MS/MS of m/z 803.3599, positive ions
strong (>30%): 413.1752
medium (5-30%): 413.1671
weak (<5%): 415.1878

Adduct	[2M+Na]+
Neutral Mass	390.1838
Formula	C18H26N6O2S
Precursor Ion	C36H52N12NaO4S2+
Instrument	Bruker timsTOF Pro 2
Collision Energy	40 eV
